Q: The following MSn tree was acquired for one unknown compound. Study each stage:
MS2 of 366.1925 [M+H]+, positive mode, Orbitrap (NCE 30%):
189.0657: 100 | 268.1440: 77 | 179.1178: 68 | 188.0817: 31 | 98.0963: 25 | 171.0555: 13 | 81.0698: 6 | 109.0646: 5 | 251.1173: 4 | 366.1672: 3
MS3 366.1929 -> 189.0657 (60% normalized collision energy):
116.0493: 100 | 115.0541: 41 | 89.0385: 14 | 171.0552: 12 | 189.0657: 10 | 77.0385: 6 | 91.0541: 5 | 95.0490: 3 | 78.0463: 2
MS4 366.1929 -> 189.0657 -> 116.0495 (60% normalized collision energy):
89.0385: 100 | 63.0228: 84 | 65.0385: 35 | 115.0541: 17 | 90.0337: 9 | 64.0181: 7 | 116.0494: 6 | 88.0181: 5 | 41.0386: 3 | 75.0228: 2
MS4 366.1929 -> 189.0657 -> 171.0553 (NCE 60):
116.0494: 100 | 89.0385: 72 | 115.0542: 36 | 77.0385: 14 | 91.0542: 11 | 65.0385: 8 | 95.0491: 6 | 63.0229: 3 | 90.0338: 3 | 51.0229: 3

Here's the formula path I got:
C20H24N5O2+ -(C10H15N3)-> C10H9N2O2+ -(H2O)-> C10H7N2O+
{"formula": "C20H23N5O2", "smiles": "CCc1noc(C2(NC(=O)c3cc(-c4ccccc4)n[nH]3)CCCCC2)n1", "name": "N-[1-(3-ETHYL-1,2,4-OXADIAZOL-5-YL)CYCLOHEXYL]-3-PHENYL-1H-PYRAZOLE-5-CARBOXAMIDE"}
